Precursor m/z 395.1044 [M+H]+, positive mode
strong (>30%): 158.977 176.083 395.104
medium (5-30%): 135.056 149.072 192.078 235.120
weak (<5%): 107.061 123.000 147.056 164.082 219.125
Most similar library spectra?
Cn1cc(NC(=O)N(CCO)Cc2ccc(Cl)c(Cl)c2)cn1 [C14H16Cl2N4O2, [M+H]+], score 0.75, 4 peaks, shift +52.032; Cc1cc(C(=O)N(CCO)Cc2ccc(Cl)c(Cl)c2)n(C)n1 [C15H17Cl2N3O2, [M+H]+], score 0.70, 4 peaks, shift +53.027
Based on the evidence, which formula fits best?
C18H20Cl2N4O2
What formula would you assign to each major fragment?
158.977 C7H5Cl2+; 149.072 C8H9N2O+; 123.000 C7H4Cl+
Total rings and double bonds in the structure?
10
Give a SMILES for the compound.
Cc1oc2nc(CN(CCO)Cc3ccc(Cl)c(Cl)c3)nc(N)c2c1C
MS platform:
Bruker timsTOF Pro 2
Collision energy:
stepped 20/40/60 eV
Collision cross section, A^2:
187.3
